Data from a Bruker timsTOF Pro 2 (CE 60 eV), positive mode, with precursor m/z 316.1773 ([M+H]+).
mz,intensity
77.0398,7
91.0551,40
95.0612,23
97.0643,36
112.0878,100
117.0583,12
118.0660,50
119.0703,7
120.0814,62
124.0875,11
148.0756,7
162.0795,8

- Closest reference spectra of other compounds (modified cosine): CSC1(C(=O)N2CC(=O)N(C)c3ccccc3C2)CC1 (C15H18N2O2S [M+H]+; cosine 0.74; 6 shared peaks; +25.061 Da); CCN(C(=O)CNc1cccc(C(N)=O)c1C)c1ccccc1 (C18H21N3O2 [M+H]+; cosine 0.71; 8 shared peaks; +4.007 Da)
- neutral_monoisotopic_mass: 315.1695
- what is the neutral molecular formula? C16H21N5O2
- Which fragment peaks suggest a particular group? 77.0398 = phenyl
- Substructure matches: amide, aniline nitrogen, benzene ring, pyrazole
- Connectivity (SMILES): CNC(=O)c1cccc(NCC(=O)Nc2cc(C)nn2C)c1C
- What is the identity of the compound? 3-({[(1,3-dimethyl-1H-pyrazol-5-yl)carbamoyl]methyl}amino)-N,2-dimethylbenzamide
